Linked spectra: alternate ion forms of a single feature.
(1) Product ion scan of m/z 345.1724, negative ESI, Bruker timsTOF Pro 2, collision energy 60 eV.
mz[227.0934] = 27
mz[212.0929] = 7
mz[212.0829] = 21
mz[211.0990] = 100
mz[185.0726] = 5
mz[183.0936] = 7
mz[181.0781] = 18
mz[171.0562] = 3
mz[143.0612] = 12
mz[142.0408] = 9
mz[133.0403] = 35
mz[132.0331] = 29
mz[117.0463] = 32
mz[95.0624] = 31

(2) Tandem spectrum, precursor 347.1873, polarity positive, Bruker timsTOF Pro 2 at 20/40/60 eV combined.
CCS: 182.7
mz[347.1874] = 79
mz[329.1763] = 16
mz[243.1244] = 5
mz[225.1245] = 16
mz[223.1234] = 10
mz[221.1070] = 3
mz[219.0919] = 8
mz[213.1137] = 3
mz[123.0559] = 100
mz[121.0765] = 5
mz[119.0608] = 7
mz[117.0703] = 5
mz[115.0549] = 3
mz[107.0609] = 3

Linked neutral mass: 346.1797 from 345.1724 as [M-H]-; 346.1800 from 347.1873 as [M+H]+
Question: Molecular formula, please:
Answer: C21H22N4O
Question: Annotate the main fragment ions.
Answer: from the [M-H]- precursor, 211.0990 C12H11N4-, 133.0403 C7H5N2O-, 132.0331 C7H4N2O-, 117.0463 C7H5N2-, 95.0624 C5H7N2-
Question: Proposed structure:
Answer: Cc1[nH]nc(C(=O)Nc2ccccc2N2CCc3ccccc3C2)c1C
